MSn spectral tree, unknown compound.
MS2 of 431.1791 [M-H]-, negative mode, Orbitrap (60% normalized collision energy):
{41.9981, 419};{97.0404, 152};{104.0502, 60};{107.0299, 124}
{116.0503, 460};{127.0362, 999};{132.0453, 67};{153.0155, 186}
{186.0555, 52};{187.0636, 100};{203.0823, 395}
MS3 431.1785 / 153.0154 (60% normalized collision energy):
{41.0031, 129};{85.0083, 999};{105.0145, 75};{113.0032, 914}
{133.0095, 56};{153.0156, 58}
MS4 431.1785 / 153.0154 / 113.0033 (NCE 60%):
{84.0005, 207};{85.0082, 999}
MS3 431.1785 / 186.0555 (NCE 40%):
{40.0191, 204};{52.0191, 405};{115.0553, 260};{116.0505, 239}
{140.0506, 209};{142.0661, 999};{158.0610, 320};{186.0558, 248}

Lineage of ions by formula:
C23H25F2N2O4-, minus C15H22N2O3 gives C8H3F2O-, minus F2H2 gives C8HO-
C23H25F2N2O4-, minus C12H17F2NO2 gives C11H8NO2-
Formula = C23H26F2N2O4
Class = Organic acids and derivatives > Carboxylic acids and derivatives > Amino acids, peptides, and analogues
Name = dapt
Smiles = CC(NC(=O)Cc1cc(F)cc(F)c1)C(=O)NC(C(=O)OC(C)(C)C)c1ccccc1
